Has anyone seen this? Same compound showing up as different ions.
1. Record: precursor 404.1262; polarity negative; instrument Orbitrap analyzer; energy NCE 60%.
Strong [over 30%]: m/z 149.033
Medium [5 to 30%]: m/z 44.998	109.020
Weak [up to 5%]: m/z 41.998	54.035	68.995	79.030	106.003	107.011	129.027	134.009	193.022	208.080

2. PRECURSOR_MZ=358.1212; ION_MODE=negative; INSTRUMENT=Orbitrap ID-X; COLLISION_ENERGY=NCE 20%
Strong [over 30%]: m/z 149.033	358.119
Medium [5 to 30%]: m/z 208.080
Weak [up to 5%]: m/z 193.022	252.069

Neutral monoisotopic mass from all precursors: 359.1280 from 404.1262 as [M+HCOO]-; 359.1285 from 358.1212 as [M-H]-.
{"formula": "C16H20F3N3OS", "fragments": "from the [M-H]- precursor, 208.080 C11H14NOS-, 149.033 C5H4F3N2-", "class": "Organoheterocyclic compounds > Azoles > Pyrazoles", "name": "Penthiopyrad", "smiles": "CC(C)CC(C)c1sccc1NC(=O)c1cn(C)nc1C(F)(F)F"}
